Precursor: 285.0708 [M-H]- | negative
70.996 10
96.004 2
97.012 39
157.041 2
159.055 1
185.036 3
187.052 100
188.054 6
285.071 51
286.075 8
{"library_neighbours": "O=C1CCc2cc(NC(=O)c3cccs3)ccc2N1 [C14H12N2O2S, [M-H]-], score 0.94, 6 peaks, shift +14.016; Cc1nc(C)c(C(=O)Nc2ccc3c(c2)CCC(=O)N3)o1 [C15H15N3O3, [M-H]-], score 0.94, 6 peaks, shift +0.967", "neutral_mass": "286.0776", "formula": "C15H14N2O2S", "fragments": "187.052 C10H7N2O2-, 97.012 C5H5S-", "smiles": "Cc1ccsc1C(=O)Nc1ccc2c(c1)CCC(=O)N2", "name": "3-methyl-N-(2-oxo-1,2,3,4-tetrahydroquinolin-6-yl)thiophene-2-carboxamide", "instrument": "Bruker timsTOF Pro 2", "collision_energy": "20/40/60 eV combined", "ccs": "170.2"}
